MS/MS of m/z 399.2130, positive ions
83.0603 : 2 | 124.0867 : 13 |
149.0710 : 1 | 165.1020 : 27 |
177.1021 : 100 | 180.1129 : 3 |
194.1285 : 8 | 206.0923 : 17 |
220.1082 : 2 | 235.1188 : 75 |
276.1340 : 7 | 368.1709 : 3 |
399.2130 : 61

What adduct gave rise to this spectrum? [M+H]+
Formulas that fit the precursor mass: C20H26N6O3 (-2.3 ppm), C20H31F5S (-2.4 ppm), C12H28ClFN10O2 (-3.0 ppm), C20H31FN2O3S (+4.5 ppm); 42 CHNOPSFCl formulas within 5 ppm
What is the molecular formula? C20H26N6O3
Which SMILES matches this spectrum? CN1C(=O)CC(C(=O)NCc2cccnc2N2CCOCC2)C1c1nccn1C
Instrument: Orbitrap ID-X
Which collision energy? NCE 20
